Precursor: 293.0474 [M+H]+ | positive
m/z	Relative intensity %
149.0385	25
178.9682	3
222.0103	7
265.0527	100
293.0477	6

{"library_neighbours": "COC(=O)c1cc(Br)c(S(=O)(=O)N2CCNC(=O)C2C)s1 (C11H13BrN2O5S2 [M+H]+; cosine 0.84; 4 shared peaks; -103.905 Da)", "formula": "C9H13ClN4O3S", "smiles": "CC1C(=O)NCCN1S(=O)(=O)c1c(Cl)cnn1C", "instrument": "Bruker timsTOF Pro 2", "collision_energy": "20 eV", "ccs": "159.1"}
